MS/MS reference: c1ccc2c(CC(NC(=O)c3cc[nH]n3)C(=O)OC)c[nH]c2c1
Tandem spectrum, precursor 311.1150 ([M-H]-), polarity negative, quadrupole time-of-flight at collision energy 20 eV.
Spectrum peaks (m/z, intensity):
116.051/6 <C8H6N->; 122.036/4 <C5H4N3O->; 150.031/85 <C6H4N3O2->; 162.031/6 <C7H4N3O2->; 182.057/100 <C7H8N3O3->; 194.055/5 <C8H8N3O3->
194.060/3; 311.113/5 <C16H15N4O3->
